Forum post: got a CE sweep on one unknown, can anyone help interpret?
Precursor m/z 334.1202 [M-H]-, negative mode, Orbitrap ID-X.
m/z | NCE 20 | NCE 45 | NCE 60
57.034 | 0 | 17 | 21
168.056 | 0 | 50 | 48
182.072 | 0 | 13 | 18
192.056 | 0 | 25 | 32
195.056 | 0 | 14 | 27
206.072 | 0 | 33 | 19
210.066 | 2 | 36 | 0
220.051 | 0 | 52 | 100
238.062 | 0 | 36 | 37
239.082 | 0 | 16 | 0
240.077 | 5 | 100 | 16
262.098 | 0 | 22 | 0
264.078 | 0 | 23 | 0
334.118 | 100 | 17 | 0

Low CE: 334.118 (C19H16N3O3-) most intense. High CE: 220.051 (C13H6N3O-) most intense.
Give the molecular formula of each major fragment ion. 262.098 C16H12N3O-, 240.077 C13H10N3O2-, 239.082 C14H11N2O2-, 238.062 C13H8N3O2-, 220.051 C13H6N3O-, 210.066 C12H8N3O-, 206.072 C13H8N3-, 195.056 C12H7N2O-
Predicted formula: C19H17N3O3
Suggested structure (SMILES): Cc1ccc(CNc2ncnc3ccc(-c4ccc(CO)o4)cc23)o1
